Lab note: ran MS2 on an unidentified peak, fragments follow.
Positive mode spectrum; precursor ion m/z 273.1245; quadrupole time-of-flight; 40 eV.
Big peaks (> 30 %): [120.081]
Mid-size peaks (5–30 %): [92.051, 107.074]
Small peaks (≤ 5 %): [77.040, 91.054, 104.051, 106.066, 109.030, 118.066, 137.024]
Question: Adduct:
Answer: [M+H]+
Question: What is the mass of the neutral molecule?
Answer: 272.1161
Question: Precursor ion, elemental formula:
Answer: C15H17N2O3+
Question: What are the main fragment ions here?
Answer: 120.081 C8H10N+; 107.074 C7H9N+; 92.051 C6H6N+; 77.040 C6H5+
Question: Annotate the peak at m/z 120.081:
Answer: C8H10N+
Question: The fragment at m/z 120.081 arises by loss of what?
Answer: C7H7NO3
Question: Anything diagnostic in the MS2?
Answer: 77.040 = phenyl
Question: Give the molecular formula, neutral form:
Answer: C15H16N2O3
Question: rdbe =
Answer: 9
Question: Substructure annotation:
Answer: amide; phenol; benzene ring; pyridine
Question: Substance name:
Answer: 3,5-dihydroxy-N-[2-(6-methylpyridin-3-yl)ethyl]benzamide
Question: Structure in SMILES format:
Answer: Cc1ccc(CCNC(=O)c2cc(O)cc(O)c2)cn1
